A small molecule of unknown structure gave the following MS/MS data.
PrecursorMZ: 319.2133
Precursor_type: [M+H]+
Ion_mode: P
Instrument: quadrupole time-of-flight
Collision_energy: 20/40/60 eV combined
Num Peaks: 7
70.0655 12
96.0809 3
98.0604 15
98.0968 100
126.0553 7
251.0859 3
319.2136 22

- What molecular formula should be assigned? C17H26N4O2
- What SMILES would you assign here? CN1CCCC(N2CCN(C(=O)c3ocnc3C3CC3)CC2)C1
- So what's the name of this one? 1-(4-cyclopropyl-1,3-oxazole-5-carbonyl)-4-(1-methylpiperidin-3-yl)piperazine
